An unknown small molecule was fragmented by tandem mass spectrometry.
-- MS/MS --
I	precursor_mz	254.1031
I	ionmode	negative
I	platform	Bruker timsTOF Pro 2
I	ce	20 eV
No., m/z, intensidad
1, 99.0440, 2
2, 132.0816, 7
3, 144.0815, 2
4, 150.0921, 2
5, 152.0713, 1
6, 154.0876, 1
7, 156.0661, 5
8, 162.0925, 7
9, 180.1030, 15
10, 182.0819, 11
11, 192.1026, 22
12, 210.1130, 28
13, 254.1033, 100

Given [M-H]-, one obtains M = 254.1031 + 1.0073 = 255.1104 Da.
Considering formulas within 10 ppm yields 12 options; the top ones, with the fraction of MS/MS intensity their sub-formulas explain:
C10H19F2NO2S -0.3 ppm, 44%
C12H17NO5 -1.2 ppm, 98%
C7H18ClN5O3 +2.2 ppm, 85%
C9H18FNO6 -5.6 ppm, 21%
Anyone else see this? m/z 132.0816 fits C9H10N- from C12H17NO5 but nothing from C7H18ClN5O3.
Going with C12H17NO5 here - most fragments fit it, -1.2 ppm off, RDBE 5.
So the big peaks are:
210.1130 C11H16NO3-, loss of carbon dioxide (CO2)
192.1026 C11H14NO2-, loss of CH2O3
182.0819 C9H12NO3-, loss of C3H4O2
180.1030 C10H14NO2-, loss of C2H2O3
162.0925 C10H12NO-, loss of C2H4O4
156.0661 C7H10NO3-, loss of C5H6O2
132.0816 C9H10N-, loss of C3H6O5
Identity: (3aRS,5RS,6aRS)-4-[(2S)-oxolane-2-carbonyl]-hexahydro-2H-furo[3,2-b]pyrrole-5-carboxylic acid, C12H17NO5, structure O=C(O)C1CC2OCCC2N1C(=O)C1CCCO1.
